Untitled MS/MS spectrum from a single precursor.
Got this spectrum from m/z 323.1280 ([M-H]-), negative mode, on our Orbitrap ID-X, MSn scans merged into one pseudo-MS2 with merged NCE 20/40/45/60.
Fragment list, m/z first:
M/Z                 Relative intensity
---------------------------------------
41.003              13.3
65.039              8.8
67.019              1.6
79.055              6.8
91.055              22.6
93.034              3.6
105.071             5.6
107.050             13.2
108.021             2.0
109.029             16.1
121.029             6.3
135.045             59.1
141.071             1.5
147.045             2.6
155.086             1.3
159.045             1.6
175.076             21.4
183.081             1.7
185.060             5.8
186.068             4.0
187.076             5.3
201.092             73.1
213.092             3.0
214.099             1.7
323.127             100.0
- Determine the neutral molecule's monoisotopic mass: 324.1362
- Which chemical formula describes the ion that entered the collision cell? C20H19O4-
- Peak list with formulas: 201.092 C13H13O2-, 135.045 C8H7O2-, 91.055 C7H7-
- Ion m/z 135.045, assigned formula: C8H7O2-
- What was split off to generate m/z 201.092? C7H6O2
- Based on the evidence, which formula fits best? C20H20O4
- Count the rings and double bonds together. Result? 11
- State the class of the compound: Pyranoisoflavonoids
- Natural-product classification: Shikimates and Phenylpropanoids / Isoflavonoids / Isoflavanones
- What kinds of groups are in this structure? phenol, benzene ring
- Name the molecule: Glabridin
- Canonical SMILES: CC1(C)C=Cc2c(ccc3c2OCC(c2ccc(O)cc2O)C3)O1
- Which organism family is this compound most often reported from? Fabaceae
